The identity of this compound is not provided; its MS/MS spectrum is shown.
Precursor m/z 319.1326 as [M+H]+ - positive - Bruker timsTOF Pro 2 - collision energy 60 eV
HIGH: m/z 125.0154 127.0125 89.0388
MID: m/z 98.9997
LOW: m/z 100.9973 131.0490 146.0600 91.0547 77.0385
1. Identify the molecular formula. C16H19ClN4O
2. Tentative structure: Cc1n[nH]nc1C(=O)N(Cc1ccccc1Cl)C1CCCC1
